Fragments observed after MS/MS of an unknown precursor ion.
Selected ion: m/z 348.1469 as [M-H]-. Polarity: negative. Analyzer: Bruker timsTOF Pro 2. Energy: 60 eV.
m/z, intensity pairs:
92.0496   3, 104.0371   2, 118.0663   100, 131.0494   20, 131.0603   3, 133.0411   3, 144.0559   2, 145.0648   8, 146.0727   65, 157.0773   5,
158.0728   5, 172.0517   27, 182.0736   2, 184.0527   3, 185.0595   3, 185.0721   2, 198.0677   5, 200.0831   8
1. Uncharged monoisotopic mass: 349.1539
2. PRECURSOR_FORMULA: C19H18N5O2-
3. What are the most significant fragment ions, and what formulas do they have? 172.0517 C9H6N3O-, 146.0727 C8H8N3-, 118.0663 C8H8N-
4. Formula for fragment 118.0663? C8H8N-
5. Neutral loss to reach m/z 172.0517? C10H12N2O
6. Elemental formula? C19H19N5O2
7. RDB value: 13
8. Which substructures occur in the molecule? amide, lactam, benzene ring, pyridine, pyrazole
9. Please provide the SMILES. Cc1n[nH]c2cc(NC(=O)C3CC(=O)N(Cc4ccccn4)C3)ccc12
